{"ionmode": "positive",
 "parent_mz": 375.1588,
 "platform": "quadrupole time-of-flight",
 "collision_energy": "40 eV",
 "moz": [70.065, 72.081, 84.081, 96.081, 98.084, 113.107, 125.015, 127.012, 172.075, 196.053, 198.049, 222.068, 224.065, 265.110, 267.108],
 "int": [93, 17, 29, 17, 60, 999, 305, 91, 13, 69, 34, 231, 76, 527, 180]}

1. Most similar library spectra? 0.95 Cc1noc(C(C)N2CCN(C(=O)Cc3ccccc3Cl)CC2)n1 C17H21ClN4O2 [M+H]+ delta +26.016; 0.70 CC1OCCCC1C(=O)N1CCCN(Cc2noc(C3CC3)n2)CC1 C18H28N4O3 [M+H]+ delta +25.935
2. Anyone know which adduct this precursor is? [M+H]+
3. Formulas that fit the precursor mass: C15H32FO3PS2 (+0.2 ppm), C10H25ClFN8O2P (+1.2 ppm), C19H23ClN4O2 (+1.5 ppm), C13H23F4N4O2P (+5.5 ppm); 103 CHNOPSFCl formulas within 10 ppm
4. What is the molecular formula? C19H23ClN4O2
5. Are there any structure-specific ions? 125.015 = chlorobenzyl
6. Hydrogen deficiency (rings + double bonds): 10
7. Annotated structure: N1(C(C)c2nc(C3CC3)no2)CCN(C(=O)Cc2ccccc2Cl)CC1
